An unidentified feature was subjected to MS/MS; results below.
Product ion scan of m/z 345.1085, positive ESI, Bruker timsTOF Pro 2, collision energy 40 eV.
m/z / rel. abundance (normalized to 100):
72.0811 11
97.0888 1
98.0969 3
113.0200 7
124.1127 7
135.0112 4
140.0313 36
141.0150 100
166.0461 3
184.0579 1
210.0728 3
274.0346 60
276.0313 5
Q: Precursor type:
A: [M+H]+
Q: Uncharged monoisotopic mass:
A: 344.1006
Q: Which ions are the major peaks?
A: 274.0346 C11H10F2NO3S+; 141.0150 C7H3F2O+; 140.0313 C7H4F2N+
Q: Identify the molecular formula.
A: C15H18F2N2O3S
Q: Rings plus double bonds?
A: 7
Q: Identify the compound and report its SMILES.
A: O=S1(=O)CC(NC(=O)c2ccc(F)c(F)c2)C(N2CCCC2)C1
